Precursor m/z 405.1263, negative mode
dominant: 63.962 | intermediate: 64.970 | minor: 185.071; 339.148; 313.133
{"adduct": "[M-H]-", "formula": "C23H22N2O3S", "fragments": "64.970 HO2S-; 63.962 O2S-", "groups": "amide; aniline nitrogen; sulfonamide; benzene ring", "smiles": "O=C(Nc1ccc(N2CCCCS2(=O)=O)cc1)c1ccc(-c2ccccc2)cc1", "instrument": "Orbitrap ID-X", "collision_energy": "NCE 60%"}
